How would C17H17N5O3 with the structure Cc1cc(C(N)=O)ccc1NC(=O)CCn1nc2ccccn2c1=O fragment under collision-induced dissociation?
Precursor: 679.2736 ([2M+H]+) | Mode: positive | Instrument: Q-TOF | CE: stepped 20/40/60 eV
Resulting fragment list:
> (136.0508, 20) <C6H6N3O+>
> (148.0517, 2) <C7H6N3O+>
> (170.0603, 10) <C11H8NO+>
> (187.0864, 3) <C11H11N2O+>
> (190.0612, 40) <C9H8N3O2+>
> (323.1150, 8) <C17H15N4O3+>
> (340.1410, 100) <C17H18N5O3+>
CCS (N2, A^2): 244.2
